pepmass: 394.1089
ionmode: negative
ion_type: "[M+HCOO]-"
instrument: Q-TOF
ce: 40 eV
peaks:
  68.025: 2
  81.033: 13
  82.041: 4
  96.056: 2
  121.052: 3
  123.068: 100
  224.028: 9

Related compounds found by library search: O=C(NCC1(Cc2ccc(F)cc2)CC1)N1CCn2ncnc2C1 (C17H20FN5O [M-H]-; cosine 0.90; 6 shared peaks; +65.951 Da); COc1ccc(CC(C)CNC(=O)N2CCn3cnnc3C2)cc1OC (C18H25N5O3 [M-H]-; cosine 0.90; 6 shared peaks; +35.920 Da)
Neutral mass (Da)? 349.1106
Formula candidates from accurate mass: C16H17ClFN5O (+0.4 ppm), C13H17F6NO3 (-1.6 ppm), C18H17F2NO4 (-5.3 ppm); 88 CHNOPSFCl formulas within 10 ppm
Formula: C16H17ClFN5O
Identity: N-{[1-(2-chloro-4-fluorophenyl)cyclopropyl]methyl}-5H,6H,7H,8H-[1,2,4]triazolo[1,5-a]pyrazine-7-carboxamide
Annotation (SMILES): O=C(NCC1(c2ccc(F)cc2Cl)CC1)N1CCn2ncnc2C1
